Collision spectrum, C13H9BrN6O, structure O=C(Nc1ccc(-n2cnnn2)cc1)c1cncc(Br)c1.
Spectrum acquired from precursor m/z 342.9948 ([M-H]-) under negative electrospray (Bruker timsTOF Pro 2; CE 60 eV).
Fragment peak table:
TALL, > 30 %: 78.920 [Br-] | MEDIUM, 5–30 %: 131.050	158.036 | SHORT, ≤ 5 %: 115.031
Collision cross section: 170.4
